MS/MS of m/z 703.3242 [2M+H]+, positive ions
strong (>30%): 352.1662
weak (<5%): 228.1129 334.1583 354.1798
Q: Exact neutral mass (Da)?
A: 351.1583
Q: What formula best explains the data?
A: C20H21N3O3
Q: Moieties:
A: amide; benzene ring; furan; pyrazole
Q: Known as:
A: N-[3-(2,4,5-trimethylphenyl)-1H-pyrazol-5-yl]-4H,6H,7H-furo[3,4-c]pyran-1-carboxamide
Q: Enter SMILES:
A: Cc1cc(C)c(-c2cc(NC(=O)c3occ4c3CCOC4)[nH]n2)cc1C
Q: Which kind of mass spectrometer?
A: Bruker timsTOF Pro 2
Q: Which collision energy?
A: 40 eV
Q: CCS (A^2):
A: 279.6
